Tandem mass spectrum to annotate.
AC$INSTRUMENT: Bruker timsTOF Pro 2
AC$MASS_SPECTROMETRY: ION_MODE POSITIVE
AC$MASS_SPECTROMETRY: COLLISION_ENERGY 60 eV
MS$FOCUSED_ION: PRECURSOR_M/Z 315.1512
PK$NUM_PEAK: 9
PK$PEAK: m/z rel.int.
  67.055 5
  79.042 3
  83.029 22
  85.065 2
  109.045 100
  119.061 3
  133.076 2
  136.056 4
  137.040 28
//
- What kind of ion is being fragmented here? [M+H]+
- Anyone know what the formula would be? C18H19FN2O2
- Propose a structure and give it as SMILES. Cc1cc(C(=O)N(CC2CCCO2)c2ccncc2)ccc1F
- Which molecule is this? 4-fluoro-3-methyl-N-[(oxolan-2-yl)methyl]-N-(pyridin-4-yl)benzamide
